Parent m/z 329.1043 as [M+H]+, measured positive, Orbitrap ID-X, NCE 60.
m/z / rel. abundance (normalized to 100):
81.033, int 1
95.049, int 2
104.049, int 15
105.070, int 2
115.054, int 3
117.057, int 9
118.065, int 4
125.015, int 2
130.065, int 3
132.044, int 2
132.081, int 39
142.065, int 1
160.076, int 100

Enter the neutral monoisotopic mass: 328.0979. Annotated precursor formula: C18H18ClN2O2+. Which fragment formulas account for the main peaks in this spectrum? 160.076 C10H10NO+; 132.081 C9H10N+; 118.065 C8H8N+; 117.057 C8H7N+; 104.049 C7H6N+. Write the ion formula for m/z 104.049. C7H6N+. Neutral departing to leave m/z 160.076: C8H8ClNO. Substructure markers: 125.015 = chlorobenzyl. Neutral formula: C18H17ClN2O2. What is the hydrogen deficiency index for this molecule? 11. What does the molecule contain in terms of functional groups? amide; lactam; benzene ring; aryl chloride. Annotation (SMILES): O=C(Cc1ccc(Cl)cc1)NC1CC(=O)N(c2ccccc2)C1. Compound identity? 2-(4-chlorophenyl)-N-(5-oxo-1-phenylpyrrolidin-3-yl)acetamide.
